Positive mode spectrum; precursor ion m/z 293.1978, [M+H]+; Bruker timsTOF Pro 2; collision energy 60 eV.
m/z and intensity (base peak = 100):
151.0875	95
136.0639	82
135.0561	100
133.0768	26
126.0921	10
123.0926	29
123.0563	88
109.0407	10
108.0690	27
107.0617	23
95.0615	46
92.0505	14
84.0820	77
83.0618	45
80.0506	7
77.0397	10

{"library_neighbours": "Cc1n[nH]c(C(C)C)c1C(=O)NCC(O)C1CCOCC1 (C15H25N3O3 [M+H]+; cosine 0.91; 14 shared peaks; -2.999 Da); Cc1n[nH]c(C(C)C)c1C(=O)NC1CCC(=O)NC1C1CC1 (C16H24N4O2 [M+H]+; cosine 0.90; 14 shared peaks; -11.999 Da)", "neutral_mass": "292.1899", "formula": "C15H24N4O2", "fragments": "151.0875 C8H11N2O+; 136.0639 C7H8N2O+; 135.0561 C7H7N2O+; 123.0926 C7H11N2+; 123.0563 C6H7N2O+; 95.0615 C5H7N2+; 84.0820 C5H10N+; 83.0618 C4H7N2+", "smiles": "CC(=O)NC1CCCN(C(=O)c2c(C)n[nH]c2C(C)C)C1"}
